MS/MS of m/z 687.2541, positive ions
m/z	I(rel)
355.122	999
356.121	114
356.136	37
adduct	[2M+Na]+
formula	C18H18F2N2O2
instrument	Bruker timsTOF Pro 2
collision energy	40 eV
ccs	277.3
